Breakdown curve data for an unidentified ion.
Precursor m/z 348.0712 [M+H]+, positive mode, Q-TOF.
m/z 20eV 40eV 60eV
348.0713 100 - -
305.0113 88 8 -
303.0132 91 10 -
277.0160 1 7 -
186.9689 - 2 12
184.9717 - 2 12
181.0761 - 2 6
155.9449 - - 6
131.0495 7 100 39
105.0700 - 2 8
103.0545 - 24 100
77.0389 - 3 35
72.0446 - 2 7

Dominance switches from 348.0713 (C16H19BrN3O+) to 103.0545 (C8H7+) across the collision energy range.
Fragments: 303.0132 C14H12BrN2O+; 184.9717 C6H6BrN2+; 131.0495 C9H7O+; 103.0545 C8H7+; 77.0389 C6H5+
Formula: C16H18BrN3O
Smiles: CN(C)C(=O)c1cccc(CCNc2ccc(Br)cn2)c1
